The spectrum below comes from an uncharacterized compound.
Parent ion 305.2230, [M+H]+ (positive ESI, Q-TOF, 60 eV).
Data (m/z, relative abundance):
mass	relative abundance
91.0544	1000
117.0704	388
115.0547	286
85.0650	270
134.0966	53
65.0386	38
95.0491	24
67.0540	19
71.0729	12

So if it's [M+H]+, the molecule itself is 305.2230 - 1.0073 = 304.2157 Da.
Even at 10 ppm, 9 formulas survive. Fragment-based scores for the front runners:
C11H28N8S -0.1 ppm, 17%
C18H28N2O2 +2.1 ppm, 100%
C13H26F2N6 -9.8 ppm, 17%
Record: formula C18H28N2O2; mass accuracy +2.1 ppm; RDBE 6; chosen by fragment support.
Main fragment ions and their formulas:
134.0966 C9H12N+, loss of C9H17NO2
117.0704 C9H9+, loss of C9H20N2O2
115.0547 C9H7+, loss of C9H22N2O2
91.0544 C7H7+, loss of C11H22N2O2; benzyl/tropylium
85.0650 C5H9O+, loss of C13H20N2O
65.0386 C5H5+, loss of C13H24N2O2
It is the C18H28N2O2 compound drawn as COC1(CC(=O)NC(Cc2ccccc2)CN(C)C)CCC1.
